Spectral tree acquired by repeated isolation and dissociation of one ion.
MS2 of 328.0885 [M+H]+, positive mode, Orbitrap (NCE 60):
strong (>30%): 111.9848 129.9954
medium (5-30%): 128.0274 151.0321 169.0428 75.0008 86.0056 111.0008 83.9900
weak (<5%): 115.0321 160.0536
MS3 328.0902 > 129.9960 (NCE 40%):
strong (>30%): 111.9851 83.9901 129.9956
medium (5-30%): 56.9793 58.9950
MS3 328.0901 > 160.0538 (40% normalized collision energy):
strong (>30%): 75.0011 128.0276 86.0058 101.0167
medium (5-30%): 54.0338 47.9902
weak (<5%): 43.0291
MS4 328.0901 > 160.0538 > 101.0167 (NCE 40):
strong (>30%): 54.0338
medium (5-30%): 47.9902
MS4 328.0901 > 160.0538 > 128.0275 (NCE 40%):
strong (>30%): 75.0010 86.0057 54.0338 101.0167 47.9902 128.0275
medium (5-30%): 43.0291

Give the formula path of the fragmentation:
C12H18N5O2S2+ -(C7H8N2OS)-> C5H10N3OS+ -(C2H5NO)-> C3H5N2S+
C12H18N5O2S2+ -(C7H8N2OS)-> C5H10N3OS+ -(CH4O)-> C4H6N3S+
- Composition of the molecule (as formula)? C12H17N5O2S2
- Molecular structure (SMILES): COCCc1nsc(NC(C)CNC(=O)c2ccsn2)n1
